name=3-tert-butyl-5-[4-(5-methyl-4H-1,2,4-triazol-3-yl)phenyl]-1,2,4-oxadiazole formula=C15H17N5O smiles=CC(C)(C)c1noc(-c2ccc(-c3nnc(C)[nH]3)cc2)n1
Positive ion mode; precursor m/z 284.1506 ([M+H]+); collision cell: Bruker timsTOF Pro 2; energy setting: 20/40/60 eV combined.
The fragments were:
(69.008,0.06) C2HN2O+, (77.039,0.05) C6H5+, (90.034,0.27), (103.054,0.06), (117.045,0.20) C7H5N2+, (118.053,0.13) C7H6N2+, (130.065,0.07), (131.062,0.07), (158.072,0.86) C9H8N3+, (186.067,0.99), (228.089,0.83) C11H10N5O+, (284.151,1.00) C15H18N5O+
Ion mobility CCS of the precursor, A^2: 180.3
